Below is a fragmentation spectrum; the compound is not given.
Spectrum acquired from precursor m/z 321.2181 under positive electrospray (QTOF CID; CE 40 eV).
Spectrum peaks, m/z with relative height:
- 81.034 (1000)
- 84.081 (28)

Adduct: [M+H]+
Formula: C18H28N2O3
Groups: methoxy, urea, furan
Smiles: COC1(CNC(=O)N(Cc2ccoc2)C2CCCCC2)CCC1
